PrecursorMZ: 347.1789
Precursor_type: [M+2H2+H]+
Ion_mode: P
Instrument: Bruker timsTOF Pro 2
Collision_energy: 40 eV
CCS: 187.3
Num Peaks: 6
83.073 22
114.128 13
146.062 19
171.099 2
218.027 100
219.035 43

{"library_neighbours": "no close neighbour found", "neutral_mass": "342.1402", "candidate_formulas": "C19H22N2O2S (+0.4 ppm), C9H20F2N8O2S (+1.5 ppm), C19H19FN2O3 (+6.9 ppm), C15H18N8S (+8.2 ppm); 64 CHNOPSFCl formulas within 10 ppm", "formula": "C19H22N2O2S", "fragments": "219.035 C11H9NO2S+; 218.027 C11H8NO2S+; 83.073 C5H9N+", "smiles": "CC1CC2CCC(C1)N2Cc1csc(-c2ccc(C(=O)O)cc2)n1"}
